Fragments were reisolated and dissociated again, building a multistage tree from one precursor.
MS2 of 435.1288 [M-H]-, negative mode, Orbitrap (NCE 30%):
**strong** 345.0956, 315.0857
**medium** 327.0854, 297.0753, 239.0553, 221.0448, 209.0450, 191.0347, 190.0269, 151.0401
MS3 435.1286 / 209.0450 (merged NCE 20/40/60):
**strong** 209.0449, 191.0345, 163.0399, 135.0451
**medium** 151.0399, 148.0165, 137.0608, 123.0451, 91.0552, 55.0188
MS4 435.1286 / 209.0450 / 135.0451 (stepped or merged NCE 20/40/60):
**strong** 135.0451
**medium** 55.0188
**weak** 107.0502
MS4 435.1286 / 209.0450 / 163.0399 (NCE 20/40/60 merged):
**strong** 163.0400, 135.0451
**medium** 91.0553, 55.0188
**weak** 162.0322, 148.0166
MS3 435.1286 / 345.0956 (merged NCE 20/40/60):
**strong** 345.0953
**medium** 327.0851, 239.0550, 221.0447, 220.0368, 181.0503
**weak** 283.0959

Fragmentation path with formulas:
C21H23O10-, minus C11H14O5 gives C10H9O5-, minus C2H2O3 gives C8H7O2-
C21H23O10-, minus C11H14O5 gives C10H9O5-, minus CH2O2 gives C9H7O3-
C21H23O10-, minus C3H6O3 gives C18H17O7-
Question: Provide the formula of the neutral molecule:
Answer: C21H24O10
Question: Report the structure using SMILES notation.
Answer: O=C(c1ccc(O)c(C2OC(CO)C(O)C(O)C2O)c1O)C(O)Cc1ccc(O)cc1
Question: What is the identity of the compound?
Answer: Coatlin A
